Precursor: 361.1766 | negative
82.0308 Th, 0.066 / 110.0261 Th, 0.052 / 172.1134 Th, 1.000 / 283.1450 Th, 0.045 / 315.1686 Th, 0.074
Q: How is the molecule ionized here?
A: [M+HCOO]-
Q: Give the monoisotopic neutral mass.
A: 316.1787
Q: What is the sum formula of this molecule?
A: C18H24N2O3
Q: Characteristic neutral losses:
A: CH2O2 (formic acid from the adduct) to 315.1686
Q: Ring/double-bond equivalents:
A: 8
Q: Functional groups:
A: amide, lactam, methoxy, benzene ring
Q: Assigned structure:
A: COc1ccccc1C1(CNC(=O)C2CCC(=O)N2)CCCC1
Q: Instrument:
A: Bruker timsTOF Pro 2
Q: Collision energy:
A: 40 eV
Q: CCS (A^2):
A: 183.5
